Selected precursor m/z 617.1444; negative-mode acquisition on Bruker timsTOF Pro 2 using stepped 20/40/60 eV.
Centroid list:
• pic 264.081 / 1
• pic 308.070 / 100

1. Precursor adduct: [2M-H]-
2. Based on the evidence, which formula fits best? C15H16ClNO4
3. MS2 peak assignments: 308.070 C15H15ClNO4-
